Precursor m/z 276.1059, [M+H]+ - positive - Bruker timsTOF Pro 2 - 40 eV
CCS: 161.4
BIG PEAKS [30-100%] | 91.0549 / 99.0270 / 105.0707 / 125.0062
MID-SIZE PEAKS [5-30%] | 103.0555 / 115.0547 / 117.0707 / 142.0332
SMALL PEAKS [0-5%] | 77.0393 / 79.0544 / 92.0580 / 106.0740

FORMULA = C15H17NO2S
DIAGNOSTIC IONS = 91.0549 = benzyl/tropylium, 77.0393 = phenyl
RDBE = 8
SMILES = Cc1cscc1C(=O)NC(CCO)c1ccccc1
